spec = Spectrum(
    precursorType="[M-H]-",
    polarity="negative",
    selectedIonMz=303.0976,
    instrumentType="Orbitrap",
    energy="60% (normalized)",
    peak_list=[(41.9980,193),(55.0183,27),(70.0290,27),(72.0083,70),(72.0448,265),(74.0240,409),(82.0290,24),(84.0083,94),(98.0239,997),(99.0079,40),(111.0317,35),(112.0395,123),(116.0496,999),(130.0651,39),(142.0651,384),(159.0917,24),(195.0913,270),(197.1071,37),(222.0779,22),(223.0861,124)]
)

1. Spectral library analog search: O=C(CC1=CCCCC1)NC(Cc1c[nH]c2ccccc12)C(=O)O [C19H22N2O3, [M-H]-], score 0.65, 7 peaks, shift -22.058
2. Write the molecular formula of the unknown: C15H16N2O5
3. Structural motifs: carboxylic acid; amide; benzene ring; indole
4. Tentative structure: O=C(CCC(=O)O)NC(Cc1c[nH]c2ccccc12)C(=O)O
5. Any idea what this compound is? N-(3-carboxypropanoyl)tryptophan
6. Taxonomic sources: Glycine max
